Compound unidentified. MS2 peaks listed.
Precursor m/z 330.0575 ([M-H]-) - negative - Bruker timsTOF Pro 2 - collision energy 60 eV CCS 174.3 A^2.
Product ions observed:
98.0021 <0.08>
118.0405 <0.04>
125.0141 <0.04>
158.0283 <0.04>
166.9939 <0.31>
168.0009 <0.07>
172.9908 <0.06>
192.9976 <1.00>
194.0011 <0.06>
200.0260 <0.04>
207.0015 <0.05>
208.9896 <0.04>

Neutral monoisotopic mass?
331.0636
What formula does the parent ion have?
C15H10ClFN5O-
Assign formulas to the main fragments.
200.0260 C10H3FN3O-; 166.9939 C8H3ClFN-
Assign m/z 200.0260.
C10H3FN3O-
Which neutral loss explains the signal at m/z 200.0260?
C5H7ClN2
Formula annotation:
C15H11ClFN5O
Total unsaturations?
12
Structural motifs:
benzene ring; indole; pyrazole; aryl fluoride; aryl chloride
Translate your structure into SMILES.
Cn1nccc1Cc1noc(-c2[nH]c3ccc(F)cc3c2Cl)n1
